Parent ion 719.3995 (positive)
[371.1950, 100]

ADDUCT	[2M+Na]+
FORMULA	C19H28N2O4
FRAGMENTS	371.1950 C19H28N2NaO4+
INSTRUMENT	Bruker timsTOF Pro 2
COLLISION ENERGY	40 eV
CCS	258.9
